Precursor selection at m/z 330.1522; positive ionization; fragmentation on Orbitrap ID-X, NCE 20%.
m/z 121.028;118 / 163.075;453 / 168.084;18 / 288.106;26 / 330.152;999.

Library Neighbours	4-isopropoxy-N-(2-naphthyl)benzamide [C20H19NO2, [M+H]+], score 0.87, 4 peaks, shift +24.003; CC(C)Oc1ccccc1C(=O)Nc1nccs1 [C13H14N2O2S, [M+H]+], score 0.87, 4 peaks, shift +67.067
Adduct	[M+H]+
Formula	C19H23NO2S
Smiles	CC(C)Oc1ccc(C(=O)N2CCC(c3ccsc3)CC2)cc1
